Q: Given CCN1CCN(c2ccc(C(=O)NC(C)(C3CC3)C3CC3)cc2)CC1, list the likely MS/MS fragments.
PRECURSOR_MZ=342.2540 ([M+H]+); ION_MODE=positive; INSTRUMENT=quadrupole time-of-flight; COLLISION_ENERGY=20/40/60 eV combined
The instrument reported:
strong (>30%): 342.255 [C21H32N3O+]
medium (5-30%): 72.081 [C4H10N+] 109.102 [C8H13+] 120.081 [C8H10N+] 163.087 [C9H11N2O+] 191.155 [C12H19N2+] 217.134 [C13H17N2O+] 234.160 [C13H20N3O+]
